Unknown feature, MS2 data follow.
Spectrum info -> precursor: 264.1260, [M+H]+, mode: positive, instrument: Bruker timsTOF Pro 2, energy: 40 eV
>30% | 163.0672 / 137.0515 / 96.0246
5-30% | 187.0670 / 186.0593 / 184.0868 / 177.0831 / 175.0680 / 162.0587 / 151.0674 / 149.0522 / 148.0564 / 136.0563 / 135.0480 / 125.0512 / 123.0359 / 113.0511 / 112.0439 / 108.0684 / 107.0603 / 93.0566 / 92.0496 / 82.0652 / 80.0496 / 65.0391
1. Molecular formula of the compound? C12H14FN5O
2. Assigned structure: COC1CN(c2ncccc2F)CC1c1c[nH]nn1
3. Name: 3-fluoro-2-[(3S,4S)-3-methoxy-4-(1H-1,2,3-triazol-4-yl)pyrrolidin-1-yl]pyridine
